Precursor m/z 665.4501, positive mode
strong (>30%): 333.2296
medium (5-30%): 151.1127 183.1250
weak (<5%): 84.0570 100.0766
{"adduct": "[2M+H]+", "formula": "C18H28N4O2", "smiles": "C1CC(=CC(=O)N2CC(OC)CC2c2nncn2C)CCC1(C)C", "instrument": "Bruker timsTOF Pro 2", "collision_energy": "stepped 20/40/60 eV", "ccs": "263.6"}
